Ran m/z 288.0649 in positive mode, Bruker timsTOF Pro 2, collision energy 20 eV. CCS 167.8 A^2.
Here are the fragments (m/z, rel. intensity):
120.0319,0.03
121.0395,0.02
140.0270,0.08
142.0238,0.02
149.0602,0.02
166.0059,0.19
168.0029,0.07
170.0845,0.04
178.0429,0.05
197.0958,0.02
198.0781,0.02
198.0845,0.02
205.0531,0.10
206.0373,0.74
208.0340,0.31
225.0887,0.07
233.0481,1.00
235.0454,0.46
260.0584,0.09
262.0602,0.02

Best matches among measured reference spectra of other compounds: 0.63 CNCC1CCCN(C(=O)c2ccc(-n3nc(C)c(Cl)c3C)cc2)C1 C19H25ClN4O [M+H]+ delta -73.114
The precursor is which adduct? [M+H]+
Calculate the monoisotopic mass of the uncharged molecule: 287.0574
Elemental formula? C13H10ClN5O
Going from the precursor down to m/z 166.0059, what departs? C5H6N4
Rings/DBs: 11
Please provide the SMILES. Cc1cc(Cl)ccc1NC(=O)c1ccc2nnnn2c1
